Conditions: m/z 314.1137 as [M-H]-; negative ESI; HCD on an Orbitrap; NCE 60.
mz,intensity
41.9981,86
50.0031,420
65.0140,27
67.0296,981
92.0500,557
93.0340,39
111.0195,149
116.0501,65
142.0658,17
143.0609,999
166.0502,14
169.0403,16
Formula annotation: C16H17N3O4
Which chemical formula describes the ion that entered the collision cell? C16H16N3O4-
Proposed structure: C(=O)(O)CC1CN(C(=O)c2cncn2-c2ccccc2)CCO1
